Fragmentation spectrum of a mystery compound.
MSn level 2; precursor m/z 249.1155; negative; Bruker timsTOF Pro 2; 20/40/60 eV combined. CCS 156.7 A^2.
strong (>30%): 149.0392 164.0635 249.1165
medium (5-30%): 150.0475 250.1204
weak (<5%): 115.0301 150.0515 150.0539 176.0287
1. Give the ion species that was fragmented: [M-H]-
2. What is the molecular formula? C12H15FN4O
3. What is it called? (2S)-2-amino-N-(5-fluoro-1-methyl-1H-1,3-benzodiazol-2-yl)butanamide
4. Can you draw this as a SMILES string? CCC(N)C(=O)Nc1nc2cc(F)ccc2n1C
